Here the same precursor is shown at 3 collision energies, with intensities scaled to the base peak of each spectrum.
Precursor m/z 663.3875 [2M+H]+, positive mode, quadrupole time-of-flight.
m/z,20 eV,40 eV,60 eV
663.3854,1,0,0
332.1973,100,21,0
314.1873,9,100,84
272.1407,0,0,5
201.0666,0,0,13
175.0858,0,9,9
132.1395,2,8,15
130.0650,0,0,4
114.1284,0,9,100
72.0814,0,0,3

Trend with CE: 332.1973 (C18H26N3O3+) dominant early, 114.1284 (C7H16N+) dominant late.
FORMULA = C18H25N3O3
SMILES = CC(C)N(CC(C)(C)O)C(=O)NCc1cc(=O)[nH]c2ccccc12
